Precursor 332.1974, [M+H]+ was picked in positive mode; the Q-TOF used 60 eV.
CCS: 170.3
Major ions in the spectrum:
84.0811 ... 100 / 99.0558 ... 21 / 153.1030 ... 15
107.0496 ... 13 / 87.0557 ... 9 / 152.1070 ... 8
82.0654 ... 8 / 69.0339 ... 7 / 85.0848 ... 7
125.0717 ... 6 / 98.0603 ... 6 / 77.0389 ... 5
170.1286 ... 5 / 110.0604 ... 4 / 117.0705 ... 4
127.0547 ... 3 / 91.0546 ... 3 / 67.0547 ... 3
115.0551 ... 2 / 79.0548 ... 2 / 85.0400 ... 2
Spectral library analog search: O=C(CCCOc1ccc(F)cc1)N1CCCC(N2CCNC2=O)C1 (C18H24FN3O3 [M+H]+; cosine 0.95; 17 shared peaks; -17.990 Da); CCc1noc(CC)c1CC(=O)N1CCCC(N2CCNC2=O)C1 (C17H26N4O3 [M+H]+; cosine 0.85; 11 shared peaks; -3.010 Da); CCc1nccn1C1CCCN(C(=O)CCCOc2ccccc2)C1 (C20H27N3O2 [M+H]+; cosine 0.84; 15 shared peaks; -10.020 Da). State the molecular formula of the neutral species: C18H25N3O3. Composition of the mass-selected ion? C18H26N3O3+. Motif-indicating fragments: 84.0811 = tetrahydropyridinium (piperidine type), 77.0389 = phenyl. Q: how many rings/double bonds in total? 8. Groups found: amide; urea; benzene ring; piperidine. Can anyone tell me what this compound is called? 1-[1-(4-phenoxybutanoyl)piperidin-3-yl]imidazolidin-2-one. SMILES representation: O=C(CCCOc1ccccc1)N1CCCC(N2CCNC2=O)C1.
